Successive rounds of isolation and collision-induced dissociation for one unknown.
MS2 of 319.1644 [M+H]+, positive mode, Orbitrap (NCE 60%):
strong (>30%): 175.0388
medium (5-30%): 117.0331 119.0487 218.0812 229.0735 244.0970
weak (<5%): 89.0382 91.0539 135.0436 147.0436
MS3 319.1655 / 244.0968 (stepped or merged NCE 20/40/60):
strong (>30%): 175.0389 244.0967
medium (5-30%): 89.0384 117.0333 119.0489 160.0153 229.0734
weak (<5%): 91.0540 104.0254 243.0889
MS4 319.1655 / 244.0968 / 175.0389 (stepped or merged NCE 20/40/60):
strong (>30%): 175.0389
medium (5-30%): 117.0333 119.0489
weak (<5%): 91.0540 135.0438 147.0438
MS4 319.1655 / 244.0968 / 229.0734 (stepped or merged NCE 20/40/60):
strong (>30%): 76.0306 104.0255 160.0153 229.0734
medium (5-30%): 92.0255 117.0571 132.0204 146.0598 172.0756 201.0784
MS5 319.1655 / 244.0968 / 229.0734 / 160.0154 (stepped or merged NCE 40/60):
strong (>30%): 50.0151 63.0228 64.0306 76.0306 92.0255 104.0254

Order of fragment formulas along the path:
C17H23N2O4+, minus C3H9NO gives C14H14NO3+, minus C4H7N gives C10H7O3+
C17H23N2O4+, minus C3H9NO gives C14H14NO3+, minus CH3 gives C13H11NO3+, minus C4H7N gives C9H4O3+
1. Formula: C17H22N2O4
2. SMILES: COc1cccc2cc(C(=O)N3CCN(CC(C)O)CC3)oc12
